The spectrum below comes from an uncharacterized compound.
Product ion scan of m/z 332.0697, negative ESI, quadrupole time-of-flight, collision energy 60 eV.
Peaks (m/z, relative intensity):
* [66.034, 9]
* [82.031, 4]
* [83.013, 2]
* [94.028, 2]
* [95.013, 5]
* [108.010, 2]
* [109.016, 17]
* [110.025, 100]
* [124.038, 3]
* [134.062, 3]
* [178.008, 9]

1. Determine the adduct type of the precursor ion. [M-H]-
2. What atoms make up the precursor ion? C17H15ClNO4-
3. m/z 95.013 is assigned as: C5H3O2-
4. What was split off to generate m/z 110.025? C12H11ClO2
5. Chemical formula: C17H16ClNO4
6. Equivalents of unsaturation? 10
7. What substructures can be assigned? carboxylic acid, amide, benzene ring, pyrrolidine, furan, aryl chloride
8. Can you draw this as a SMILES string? O=C(O)c1ccc(C(=O)N2CCCC2Cc2ccccc2Cl)o1
